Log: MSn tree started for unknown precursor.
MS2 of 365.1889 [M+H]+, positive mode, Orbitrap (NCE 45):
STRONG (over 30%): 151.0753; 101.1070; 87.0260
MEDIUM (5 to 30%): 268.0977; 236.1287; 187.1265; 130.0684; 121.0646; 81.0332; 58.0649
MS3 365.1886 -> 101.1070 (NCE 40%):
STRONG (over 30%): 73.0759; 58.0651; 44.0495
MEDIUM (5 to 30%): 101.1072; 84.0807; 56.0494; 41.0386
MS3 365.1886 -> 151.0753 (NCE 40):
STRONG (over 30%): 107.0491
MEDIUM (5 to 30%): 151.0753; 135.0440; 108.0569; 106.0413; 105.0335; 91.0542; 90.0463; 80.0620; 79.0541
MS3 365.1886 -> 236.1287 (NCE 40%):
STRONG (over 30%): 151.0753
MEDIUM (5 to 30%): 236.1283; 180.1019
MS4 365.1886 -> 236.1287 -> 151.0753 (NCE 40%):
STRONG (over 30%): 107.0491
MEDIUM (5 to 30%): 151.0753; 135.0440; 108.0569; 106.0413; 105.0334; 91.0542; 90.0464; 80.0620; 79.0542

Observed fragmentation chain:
C19H29N2O3S+ -(C14H16O3S)-> C5H13N2+
C19H29N2O3S+ -(C10H18N2OS)-> C9H11O2+
C19H29N2O3S+ -(C6H11NS)-> C13H18NO3+ -(C4H7NO)-> C9H11O2+
Q: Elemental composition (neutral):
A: C19H28N2O3S
Q: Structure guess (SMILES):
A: COc1ccc(CC(=O)N2CCCN(C3CCSC3)CC2)cc1OC
